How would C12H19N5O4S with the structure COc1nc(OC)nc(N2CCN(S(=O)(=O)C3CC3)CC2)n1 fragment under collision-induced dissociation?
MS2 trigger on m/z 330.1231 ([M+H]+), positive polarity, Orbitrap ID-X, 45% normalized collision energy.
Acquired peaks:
155.056 (23, C5H7N4O2+), 157.072 (93, C5H9N4O2+), 167.056 (5, C6H7N4O2+), 169.072 (42, C6H9N4O2+), 170.080 (60, C6H10N4O2+), 171.088 (15, C6H11N4O2+), 181.072 (5, C7H9N4O2+), 183.087 (69, C7H11N4O2+), 184.095 (11, C7H12N4O2+), 197.103 (27, C8H13N4O2+), 198.111 (18, C8H14N4O2+), 210.098 (64, C8H12N5O2+), 224.114 (43, C9H14N5O2+), 225.122 (13), 230.096 (11), 330.123 (100, C12H20N5O4S+)
